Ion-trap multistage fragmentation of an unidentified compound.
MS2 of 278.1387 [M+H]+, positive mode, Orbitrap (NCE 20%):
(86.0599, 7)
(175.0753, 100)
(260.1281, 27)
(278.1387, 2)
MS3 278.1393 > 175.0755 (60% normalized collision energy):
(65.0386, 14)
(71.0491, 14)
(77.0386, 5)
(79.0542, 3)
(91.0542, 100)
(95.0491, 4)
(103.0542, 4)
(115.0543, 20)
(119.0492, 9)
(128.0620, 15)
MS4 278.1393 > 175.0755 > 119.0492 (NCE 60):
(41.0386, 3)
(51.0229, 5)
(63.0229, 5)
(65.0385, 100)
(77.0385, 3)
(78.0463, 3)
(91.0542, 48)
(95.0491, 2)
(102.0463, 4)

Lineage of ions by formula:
C15H20NO4+ -(C4H9NO2)-> C11H11O2+ -(C3H4O)-> C8H7O+
formula	C15H19NO4
smiles	CC(CNC(=O)c1cccc(C2CCOC2)c1)C(=O)O
